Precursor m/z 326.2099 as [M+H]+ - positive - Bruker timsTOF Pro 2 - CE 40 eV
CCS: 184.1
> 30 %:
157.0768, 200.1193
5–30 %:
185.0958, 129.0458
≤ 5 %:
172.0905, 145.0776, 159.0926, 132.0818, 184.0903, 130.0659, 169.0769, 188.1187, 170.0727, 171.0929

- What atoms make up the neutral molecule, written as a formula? C17H23N7
- SMILES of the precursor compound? CC(C)(C)n1nnnc1CN1CCN(c2ccccc2C#N)CC1
